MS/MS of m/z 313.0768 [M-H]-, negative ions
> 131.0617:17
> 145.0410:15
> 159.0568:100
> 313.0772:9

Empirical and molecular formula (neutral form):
C15H14N4O2S
What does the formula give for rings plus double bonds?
11
Elucidated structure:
c1(=O)cnc2ccccc2n1CC(=O)NCc1ncc(C)s1
Instrument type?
Bruker timsTOF Pro 2
CE:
20 eV
CCS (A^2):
171.0
